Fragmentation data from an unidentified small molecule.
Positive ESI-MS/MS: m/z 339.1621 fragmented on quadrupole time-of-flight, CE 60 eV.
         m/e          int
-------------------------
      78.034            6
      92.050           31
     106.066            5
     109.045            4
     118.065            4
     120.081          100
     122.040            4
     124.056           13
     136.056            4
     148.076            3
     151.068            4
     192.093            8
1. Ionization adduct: [M+H]+
2. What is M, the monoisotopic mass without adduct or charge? 338.1543
3. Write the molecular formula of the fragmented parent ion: C19H20FN4O+
4. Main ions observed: 192.093 C10H11FN3+; 120.081 C8H10N+; 109.045 C7H6F+; 92.050 C6H6N+; 78.034 C5H4N+
5. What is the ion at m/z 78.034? C5H4N+
6. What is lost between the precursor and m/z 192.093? C9H9NO
7. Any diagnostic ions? 109.045 = fluorobenzyl
8. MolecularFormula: C19H19FN4O
9. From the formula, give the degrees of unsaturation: 12
10. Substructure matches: amide; benzene ring; pyridine; imidazole; aryl fluoride
11. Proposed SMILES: c1cc(F)ccc1-c1ncn(C)c1NC(=O)CCCc1ccccn1
12. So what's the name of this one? N-[4-(4-fluorophenyl)-1-methyl-1H-imidazol-5-yl]-4-(pyridin-2-yl)butanamide
